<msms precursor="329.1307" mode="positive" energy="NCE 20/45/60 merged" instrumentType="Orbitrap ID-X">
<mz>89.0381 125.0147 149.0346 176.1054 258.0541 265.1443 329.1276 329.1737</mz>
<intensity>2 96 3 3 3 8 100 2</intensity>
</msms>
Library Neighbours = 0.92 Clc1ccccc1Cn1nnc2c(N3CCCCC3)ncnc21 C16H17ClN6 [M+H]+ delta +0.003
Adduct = [M+H]+
Formula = C18H20N2O2S
Smiles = S=C(NCC1CCCO1)Nc1ccc(Oc2ccccc2)cc1
Name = 1-(4-phenoxyphenyl)-3-(tetrahydrofuran-2-ylmethyl)thiourea
